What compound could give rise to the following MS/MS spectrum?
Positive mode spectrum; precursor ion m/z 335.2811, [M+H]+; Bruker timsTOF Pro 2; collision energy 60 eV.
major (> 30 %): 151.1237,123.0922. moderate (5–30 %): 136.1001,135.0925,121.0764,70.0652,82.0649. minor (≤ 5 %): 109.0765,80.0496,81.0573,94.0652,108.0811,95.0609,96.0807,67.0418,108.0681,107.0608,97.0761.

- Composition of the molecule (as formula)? C19H34N4O
- Detected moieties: amide; tertiary amine; piperidine; pyrazole
- Resolved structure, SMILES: CCc1nn(C)c(CC)c1CN1CCCC(CC(C)(C)C(N)=O)C1
